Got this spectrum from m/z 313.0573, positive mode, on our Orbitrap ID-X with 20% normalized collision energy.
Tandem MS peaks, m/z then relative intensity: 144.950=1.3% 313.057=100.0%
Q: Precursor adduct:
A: [M+H]+
Q: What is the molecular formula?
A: C15H12N4S2
Q: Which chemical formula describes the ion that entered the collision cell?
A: C15H13N4S2+
